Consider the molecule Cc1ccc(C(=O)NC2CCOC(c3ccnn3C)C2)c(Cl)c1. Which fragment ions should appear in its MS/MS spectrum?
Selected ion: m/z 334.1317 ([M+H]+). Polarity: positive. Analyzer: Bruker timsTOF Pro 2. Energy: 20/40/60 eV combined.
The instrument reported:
83.049 11; 83.060 6; 95.061 8; 109.076 27; 121.076 45; 125.016 22; 132.068 5; 135.092 11; 147.092 14; 153.011 100; 165.103 73; 226.063 18; 334.132 19
CCS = 186.6
